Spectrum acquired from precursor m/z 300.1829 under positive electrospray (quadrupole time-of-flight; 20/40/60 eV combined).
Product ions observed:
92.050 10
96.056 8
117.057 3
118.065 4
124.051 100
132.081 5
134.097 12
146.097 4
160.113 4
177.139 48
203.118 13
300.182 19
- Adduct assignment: [M+H]+
- State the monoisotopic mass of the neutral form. 299.1746
- Precursor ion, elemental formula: C16H22N5O+
- Interpreted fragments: 203.118 C12H15N2O+; 177.139 C11H17N2+; 146.097 C10H12N+; 134.097 C9H12N+; 132.081 C9H10N+; 124.051 C5H6N3O+; 96.056 C4H6N3+; 92.050 C6H6N+
- Fragment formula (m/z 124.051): C5H6N3O+
- Lost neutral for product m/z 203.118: C4H7N3
- Elemental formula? C16H21N5O
- Unsaturation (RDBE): 9
- Anyone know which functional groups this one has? urea; pyridine; piperidine; pyrazole
- Deduced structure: Cn1nccc1NC(=O)N1CCC(Cc2cccnc2)CC1
